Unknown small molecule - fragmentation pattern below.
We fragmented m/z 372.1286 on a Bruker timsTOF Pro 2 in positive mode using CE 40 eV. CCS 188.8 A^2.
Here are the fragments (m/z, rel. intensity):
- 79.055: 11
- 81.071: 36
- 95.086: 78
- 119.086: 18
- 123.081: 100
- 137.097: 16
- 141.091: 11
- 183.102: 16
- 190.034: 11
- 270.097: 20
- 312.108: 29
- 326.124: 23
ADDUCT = [M+H]+
FORMULA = C17H22FNO5S
SMILES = CS(=O)(=O)c1ccc(F)c(NC(=O)CC2(CC(=O)O)CCCCC2)c1
